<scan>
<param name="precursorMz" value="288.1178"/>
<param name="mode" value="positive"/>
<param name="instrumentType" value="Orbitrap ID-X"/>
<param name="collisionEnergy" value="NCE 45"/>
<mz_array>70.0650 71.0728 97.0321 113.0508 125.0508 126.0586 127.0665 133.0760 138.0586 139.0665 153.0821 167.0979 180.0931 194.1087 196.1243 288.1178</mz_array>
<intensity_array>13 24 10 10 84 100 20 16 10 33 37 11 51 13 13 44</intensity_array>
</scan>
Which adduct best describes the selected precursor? [M+H]+. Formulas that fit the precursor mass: C12H18FN3O2S (+0.5 ppm), C12H15F6N (-1.2 ppm), C13H22NO2PS (-1.3 ppm), C9H16F3N3O4 (+4.3 ppm), C7H13F4N7O (-4.3 ppm); 14 CHNOPSFCl formulas within 5 ppm. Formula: C12H18FN3O2S. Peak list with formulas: 180.0931 C9H11FN3+, 153.0821 C8H10FN2+, 139.0665 C7H8FN2+, 133.0760 C8H9N2+, 127.0665 C6H8FN2+, 125.0508 C6H6FN2+, 71.0728 C4H9N+, 70.0650 C4H8N+. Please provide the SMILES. CCS(=O)(=O)N1CCN(c2ccncc2F)C(C)C1.
